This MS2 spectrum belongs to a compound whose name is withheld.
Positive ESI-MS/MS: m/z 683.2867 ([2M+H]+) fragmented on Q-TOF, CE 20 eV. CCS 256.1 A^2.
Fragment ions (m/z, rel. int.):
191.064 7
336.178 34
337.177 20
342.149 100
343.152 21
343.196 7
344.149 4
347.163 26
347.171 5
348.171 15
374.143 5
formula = C15H23N3O4S
smiles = CNS(=O)(=O)c1cc(C(=O)N2CCN(C)CC2C)ccc1OC
name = 5-(2,4-dimethylpiperazine-1-carbonyl)-2-methoxy-N-methylbenzene-1-sulfonamide
